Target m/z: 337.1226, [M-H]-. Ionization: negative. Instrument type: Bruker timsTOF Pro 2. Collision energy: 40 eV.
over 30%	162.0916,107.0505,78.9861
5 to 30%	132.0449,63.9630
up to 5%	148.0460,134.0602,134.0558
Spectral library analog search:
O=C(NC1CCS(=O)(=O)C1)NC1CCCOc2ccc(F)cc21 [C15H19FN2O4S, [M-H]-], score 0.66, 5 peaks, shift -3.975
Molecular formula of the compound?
C16H22N2O4S
Which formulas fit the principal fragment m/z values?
162.0916 C10H12NO-, 132.0449 C8H6NO-, 107.0505 C7H7O-, 78.9861 CH3O2S-, 63.9630 O2S-
Compound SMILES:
C1CC(NC(=O)N2CCC(S(C)(=O)=O)C2)c2cccc(C)c2O1
